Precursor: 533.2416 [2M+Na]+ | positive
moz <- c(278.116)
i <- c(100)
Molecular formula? C16H17NO2
Major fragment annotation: 278.116 C16H17NNaO2+
MS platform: Bruker timsTOF Pro 2
Which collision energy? 20/40/60 eV combined
Collision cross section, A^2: 231.3
